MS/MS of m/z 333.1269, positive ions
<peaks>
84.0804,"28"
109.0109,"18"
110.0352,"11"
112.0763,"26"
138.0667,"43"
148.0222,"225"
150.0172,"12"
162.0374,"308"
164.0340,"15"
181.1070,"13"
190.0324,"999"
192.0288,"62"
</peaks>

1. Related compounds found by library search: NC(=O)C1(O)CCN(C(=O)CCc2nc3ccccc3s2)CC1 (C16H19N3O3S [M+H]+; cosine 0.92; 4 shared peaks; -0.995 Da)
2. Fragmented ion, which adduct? [M+H]+
3. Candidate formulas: C17H20N2O3S (+0.5 ppm), C25H16O (-1.5 ppm), C15H22FO5P (+2.2 ppm), C20H16F4 (+2.4 ppm), C9H16F4N6O3 (-7.2 ppm); 72 CHNOPSFCl formulas within 10 ppm
4. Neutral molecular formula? C17H20N2O3S
5. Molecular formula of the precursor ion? C17H21N2O3S+
6. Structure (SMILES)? COC1CCN(C(=O)C23CCC(=O)N2c2ccccc2S3)CC1
7. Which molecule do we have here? 6-(4-methoxypiperidine-1-carbonyl)-7-thia-2-azatricyclo[6.4.0.0,2,6]dodeca-1(12),8,10-trien-3-one
8. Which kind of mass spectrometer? Bruker timsTOF Pro 2
9. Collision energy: 40 eV
10. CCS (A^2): 173.6
